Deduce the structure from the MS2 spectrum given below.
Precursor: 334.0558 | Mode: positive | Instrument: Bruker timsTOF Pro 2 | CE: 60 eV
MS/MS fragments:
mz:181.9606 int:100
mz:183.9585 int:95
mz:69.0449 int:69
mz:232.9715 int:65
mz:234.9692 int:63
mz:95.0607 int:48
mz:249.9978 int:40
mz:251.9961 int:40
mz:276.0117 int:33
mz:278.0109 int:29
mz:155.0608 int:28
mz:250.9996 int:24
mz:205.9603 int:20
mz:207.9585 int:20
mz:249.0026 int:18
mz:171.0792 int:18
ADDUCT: [M+H]+
FORMULA: C15H16BrN3O
SMILES: OCC1CC(Nc2ccnc(-c3ccc(Br)cc3)n2)C1
